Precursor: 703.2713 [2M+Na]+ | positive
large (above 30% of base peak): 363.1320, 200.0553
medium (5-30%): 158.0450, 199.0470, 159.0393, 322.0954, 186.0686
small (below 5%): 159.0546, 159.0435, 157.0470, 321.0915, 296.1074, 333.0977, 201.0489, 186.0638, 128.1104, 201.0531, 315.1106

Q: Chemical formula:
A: C19H20N2O4
Q: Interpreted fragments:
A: 363.1320 C19H20N2NaO4+; 159.0546 C9H7N2O+
Q: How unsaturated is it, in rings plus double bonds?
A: 11
Q: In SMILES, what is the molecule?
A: C=CCc1ccc(OCC(=O)Nc2cccc(C(N)=O)c2)c(OC)c1
Q: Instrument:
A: Bruker timsTOF Pro 2
Q: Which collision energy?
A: 60 eV
Q: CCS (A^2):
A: 265.4
